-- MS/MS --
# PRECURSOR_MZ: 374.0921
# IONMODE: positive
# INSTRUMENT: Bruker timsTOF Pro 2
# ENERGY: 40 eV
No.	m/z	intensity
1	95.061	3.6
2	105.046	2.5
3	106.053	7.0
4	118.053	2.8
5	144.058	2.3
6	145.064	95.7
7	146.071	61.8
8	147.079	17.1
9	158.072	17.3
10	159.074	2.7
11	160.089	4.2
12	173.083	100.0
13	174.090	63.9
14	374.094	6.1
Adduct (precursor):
[M+H]+
Formula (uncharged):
C16H15N5O4S
The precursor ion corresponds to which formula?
C16H16N5O4S+
Peak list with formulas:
173.083 C9H9N4+; 158.072 C9H8N3+; 146.071 C8H8N3+; 106.053 C6H6N2+
Translate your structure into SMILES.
O=[N+]([O-])c1ccc(CS(=O)(=O)NCc2ccc(-n3cccn3)nc2)cc1
Give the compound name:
1-(4-nitrophenyl)-N-{[6-(1H-pyrazol-1-yl)pyridin-3-yl]methyl}methanesulfonamide
